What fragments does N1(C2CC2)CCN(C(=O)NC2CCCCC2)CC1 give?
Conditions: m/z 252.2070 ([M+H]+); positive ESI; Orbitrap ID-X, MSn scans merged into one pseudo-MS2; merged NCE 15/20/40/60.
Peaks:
{"masses": [42.0338,44.0495,55.0540,56.0494,70.0650,72.0806,84.0681,84.0806,85.0759,98.0963,127.1228],
 "heights": [4.6,10.9,3.7,15.9,7.7,8.8,4.4,7.8,5.3,12.8,100.0]}
